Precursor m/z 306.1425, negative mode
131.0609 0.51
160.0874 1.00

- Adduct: [M-H]-
- Possible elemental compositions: C16H19F2N3O (+0.5 ppm), C18H23ClFN (-1.7 ppm), C10H21N5O6 (+1.9 ppm), C11H17N9O2 (-2.4 ppm), C14H24F2NO2P (-4.9 ppm); 12 CHNOPSFCl formulas within 5 ppm
- Composition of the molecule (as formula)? C16H19F2N3O
- Key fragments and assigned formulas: 160.0874 C9H10N3-; 131.0609 C8H7N2-
- Translate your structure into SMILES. C(Cc1nc2ccccc2[nH]1)NC(=O)C1CCCC(F)(F)C1
- Instrument: Orbitrap ID-X
- Energy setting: 45% (normalized)
